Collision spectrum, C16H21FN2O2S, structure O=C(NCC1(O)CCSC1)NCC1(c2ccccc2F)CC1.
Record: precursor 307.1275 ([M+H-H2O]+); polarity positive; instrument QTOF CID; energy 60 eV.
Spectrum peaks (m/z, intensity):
65.0388   11 [C5H5+]
82.0649   5 [C5H8N+]
83.0294   7
99.0263   100 [C5H7S+]
101.0389   10 [C8H5+]
109.0446   68 [C7H6F+]
134.0540   6 [C9H7F+]
137.0645   6 [C8H8FN+]
Ion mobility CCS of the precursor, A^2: 167.4
